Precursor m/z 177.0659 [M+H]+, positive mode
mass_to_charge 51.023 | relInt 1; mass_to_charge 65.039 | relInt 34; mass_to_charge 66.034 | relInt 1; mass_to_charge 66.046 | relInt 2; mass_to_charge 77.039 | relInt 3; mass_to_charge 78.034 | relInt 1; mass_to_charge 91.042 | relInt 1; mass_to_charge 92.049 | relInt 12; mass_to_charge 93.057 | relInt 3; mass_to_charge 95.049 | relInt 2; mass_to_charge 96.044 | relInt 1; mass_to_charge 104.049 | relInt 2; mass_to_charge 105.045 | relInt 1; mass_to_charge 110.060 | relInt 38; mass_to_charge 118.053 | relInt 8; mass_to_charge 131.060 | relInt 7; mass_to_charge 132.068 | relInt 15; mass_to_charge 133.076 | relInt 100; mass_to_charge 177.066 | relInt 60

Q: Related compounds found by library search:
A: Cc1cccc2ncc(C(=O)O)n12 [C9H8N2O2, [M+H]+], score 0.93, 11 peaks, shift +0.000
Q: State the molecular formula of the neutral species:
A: C9H8N2O2
Q: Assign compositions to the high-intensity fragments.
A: 133.076 C8H9N2+; 132.068 C8H8N2+; 131.060 C8H7N2+; 118.053 C7H6N2+
Q: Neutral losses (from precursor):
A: CO2 (carbon dioxide) to 133.076, CH2O2 (formic acid (or H2O + CO)) to 131.060
Q: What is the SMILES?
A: OC(=O)c1cnc2cc(C)ccn12
Q: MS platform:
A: Orbitrap ID-X, MSn scans merged into one pseudo-MS2
Q: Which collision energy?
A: merged NCE 20/40/45/60
